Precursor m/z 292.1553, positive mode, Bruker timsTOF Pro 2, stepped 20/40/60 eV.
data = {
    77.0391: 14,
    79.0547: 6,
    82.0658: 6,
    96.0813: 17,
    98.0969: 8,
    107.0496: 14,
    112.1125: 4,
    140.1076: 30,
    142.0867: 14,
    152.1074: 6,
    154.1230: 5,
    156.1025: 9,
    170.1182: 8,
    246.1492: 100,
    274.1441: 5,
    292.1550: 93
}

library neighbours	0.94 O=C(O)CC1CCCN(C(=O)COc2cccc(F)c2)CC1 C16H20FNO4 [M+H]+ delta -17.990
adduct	[M+H]+
candidate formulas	C16H21NO4 (+3.3 ppm), C17H22FNS (+8.0 ppm), C7H20F3N7S (+9.4 ppm); 18 CHNOPSFCl formulas within 10 ppm
formula	C16H21NO4
fragments	246.1492 C15H20NO2+, 156.1025 C8H14NO2+, 142.0867 C7H12NO2+, 140.1076 C8H14NO+, 107.0496 C7H7O+, 98.0969 C6H12N+, 96.0813 C6H10N+, 77.0391 C6H5+
neutral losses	CH2O2 (formic acid (or H2O + CO)) to 246.1492
smiles	O=C(O)CC1CCCN(C(=O)COc2ccccc2)CC1
